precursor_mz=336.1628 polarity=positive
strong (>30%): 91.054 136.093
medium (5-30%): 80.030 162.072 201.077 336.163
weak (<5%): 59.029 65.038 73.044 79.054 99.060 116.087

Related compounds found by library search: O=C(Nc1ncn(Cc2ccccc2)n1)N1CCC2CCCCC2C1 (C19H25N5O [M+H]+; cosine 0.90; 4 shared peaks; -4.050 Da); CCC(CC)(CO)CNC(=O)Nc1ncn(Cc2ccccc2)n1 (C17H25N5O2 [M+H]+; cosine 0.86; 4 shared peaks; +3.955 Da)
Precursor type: [M+H]+
Top-ranked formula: C16H19F2N5O
Determine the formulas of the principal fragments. 201.077 C10H9N4O+, 162.072 C7H10F2NO+, 136.093 C6H12F2N+, 91.054 C7H7+, 80.030 C2H4F2N+
Report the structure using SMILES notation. O=C(Nc1cn(Cc2ccccc2)nn1)N1CCCCC1C(F)F
What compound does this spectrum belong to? N-(1-benzyl-1H-1,2,3-triazol-4-yl)-2-(difluoromethyl)piperidine-1-carboxamide
Which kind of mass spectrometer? Orbitrap ID-X
Which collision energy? merged NCE 20/30/60
